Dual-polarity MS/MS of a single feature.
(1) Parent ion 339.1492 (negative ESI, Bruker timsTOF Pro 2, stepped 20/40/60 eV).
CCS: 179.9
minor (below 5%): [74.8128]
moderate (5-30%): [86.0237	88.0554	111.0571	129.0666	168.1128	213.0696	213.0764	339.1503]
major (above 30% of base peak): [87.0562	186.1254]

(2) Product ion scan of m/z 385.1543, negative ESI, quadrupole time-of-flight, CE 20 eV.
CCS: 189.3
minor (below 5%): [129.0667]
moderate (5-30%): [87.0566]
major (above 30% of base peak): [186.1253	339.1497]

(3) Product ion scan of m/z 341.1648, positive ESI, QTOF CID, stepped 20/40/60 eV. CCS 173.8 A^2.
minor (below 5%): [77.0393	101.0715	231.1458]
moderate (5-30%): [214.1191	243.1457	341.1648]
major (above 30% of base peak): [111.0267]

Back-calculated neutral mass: 340.1565 from 339.1492 as [M-H]-; 340.1561 from 385.1543 as [M+HCOO]-; 340.1575 from 341.1648 as [M+H]+.
FORMULA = C15H24N4O3S
FRAGMENTS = from the [M+H]+ precursor, 243.1457 C10H19N4O3+; 214.1191 C9H16N3O3+; 111.0267 C6H7S+; 101.0715 C4H9N2O+
SMILES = Cc1ccsc1CNC(=O)N1CCOC(CN(C)CC(N)=O)C1
